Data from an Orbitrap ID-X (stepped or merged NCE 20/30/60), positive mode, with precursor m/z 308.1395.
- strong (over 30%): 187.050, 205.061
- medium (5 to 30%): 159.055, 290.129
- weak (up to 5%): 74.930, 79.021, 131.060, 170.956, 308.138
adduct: [M+H]+
candidate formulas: C10H19ClFN7O (-0.5 ppm), C18H17N3O2 (+0.5 ppm), C10H18F5N3O2 (+1.0 ppm), C7H20ClF2N7O2 (-4.2 ppm), C16H22NO3P (-4.9 ppm); 17 CHNOPSFCl formulas within 5 ppm
formula: C18H17N3O2
fragments: 290.129 C18H16N3O+, 187.050 C10H7N2O2+, 159.055 C9H7N2O+
neutral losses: H2O (water) to 290.129
smiles: N(C(=O)c1c[nH]c2nc(C)ccc2c1=O)c1ccc(C)c(C)c1
